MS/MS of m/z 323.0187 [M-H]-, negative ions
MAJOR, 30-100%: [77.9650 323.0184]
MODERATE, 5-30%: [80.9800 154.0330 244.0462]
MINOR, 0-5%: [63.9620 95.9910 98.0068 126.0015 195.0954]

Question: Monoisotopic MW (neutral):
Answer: 324.0272
Question: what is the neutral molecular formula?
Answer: C10H16N2O4S3
Question: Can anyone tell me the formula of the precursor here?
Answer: C10H15N2O4S3-
Question: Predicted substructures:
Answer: sulfone; secondary amine; sulfonamide; thiophene
Question: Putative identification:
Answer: dorzolamide
Question: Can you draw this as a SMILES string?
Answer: CCNC1CC(C)S(=O)(=O)c2sc(S(N)(=O)=O)cc21
Question: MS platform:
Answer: Orbitrap ID-X, MSn scans merged into one pseudo-MS2
Question: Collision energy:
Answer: NCE 20/30/40/45/60 merged
